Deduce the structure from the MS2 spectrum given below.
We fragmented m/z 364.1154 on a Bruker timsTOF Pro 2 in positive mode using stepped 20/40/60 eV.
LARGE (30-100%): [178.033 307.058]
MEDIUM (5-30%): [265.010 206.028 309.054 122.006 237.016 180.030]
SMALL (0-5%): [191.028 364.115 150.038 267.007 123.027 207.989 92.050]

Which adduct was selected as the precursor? [M+H]+
Assigned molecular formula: C17H21N3O2S2
Output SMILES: C=CCNC(=O)CSc1nc2sc3c(c2c(=O)n1CCC)CCC3
